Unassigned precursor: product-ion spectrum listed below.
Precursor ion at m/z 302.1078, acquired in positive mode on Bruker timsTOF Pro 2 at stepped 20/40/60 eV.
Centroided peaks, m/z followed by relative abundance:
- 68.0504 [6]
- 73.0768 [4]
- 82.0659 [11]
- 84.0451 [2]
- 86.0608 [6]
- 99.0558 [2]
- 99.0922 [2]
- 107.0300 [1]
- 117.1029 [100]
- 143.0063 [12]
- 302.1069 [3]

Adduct [M+H]+ -> M = 302.1078 - 1.0073 = 301.1005 Da
Accurate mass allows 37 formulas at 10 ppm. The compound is C13H17ClFN3O2 (+4.0 ppm, 6 rings plus double bonds).
Product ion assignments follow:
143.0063 C7H5ClF+, loss of C6H13N3O2
117.1029 C5H13N2O+, loss of C8H5ClFNO
86.0608 C4H8NO+, loss of C9H10ClFN2O
82.0659 C5H8N+, loss of C8H10ClFN2O2
73.0768 C3H9N2+, loss of C10H9ClFNO2
68.0504 C4H6N+, loss of C9H12ClFN2O2
Fragment-to-structure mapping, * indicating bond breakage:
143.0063 *Cc1c(F)cccc1Cl
117.1029 *N(C)C1CNCC1O
86.0608 *C1CNCC1O
68.0504 *C1CNCC1*
This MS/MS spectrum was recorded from CN(C(=O)NCc1c(F)cccc1Cl)C1CNCC1O, which has the formula C13H17ClFN3O2.
